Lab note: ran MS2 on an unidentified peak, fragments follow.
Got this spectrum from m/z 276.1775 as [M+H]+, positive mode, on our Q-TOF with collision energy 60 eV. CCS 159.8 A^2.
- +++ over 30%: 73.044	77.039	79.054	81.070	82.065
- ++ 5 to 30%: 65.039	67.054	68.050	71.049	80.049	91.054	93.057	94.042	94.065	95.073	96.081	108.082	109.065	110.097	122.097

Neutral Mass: 275.1697
Precursor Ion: C14H24F2NO2+
Fragments: 81.070 C6H9+, 79.054 C6H7+, 73.044 C4H6F+
Formula: C14H23F2NO2
Rdbe: 3
Groups: carboxylic acid; tertiary amine; piperidine
Smiles: CCC(CC(F)F)CN1CCC2(CC1)CC2C(=O)O
